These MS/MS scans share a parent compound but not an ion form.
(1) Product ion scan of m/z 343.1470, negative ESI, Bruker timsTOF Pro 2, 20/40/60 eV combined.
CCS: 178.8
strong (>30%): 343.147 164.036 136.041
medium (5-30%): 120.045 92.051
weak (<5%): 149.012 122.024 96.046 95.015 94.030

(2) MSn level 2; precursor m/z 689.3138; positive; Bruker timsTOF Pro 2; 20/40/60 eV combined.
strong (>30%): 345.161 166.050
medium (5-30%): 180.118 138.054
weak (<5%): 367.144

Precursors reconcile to 344.1543 from 343.1470 as [M-H]-, 344.1533 from 689.3138 as [2M+H]+.
Elemental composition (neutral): C19H21FN2O3
Product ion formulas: from the [M-H]- precursor, 164.036 C8H6NO3-; 136.041 C7H6NO2-; 120.045 C7H6NO-; 96.046 C5H6NO-; 94.030 C5H4NO-
2D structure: Cc1cc(O)cc(=O)n1CC(=O)N1CCC(Cc2ccc(F)cc2)C1
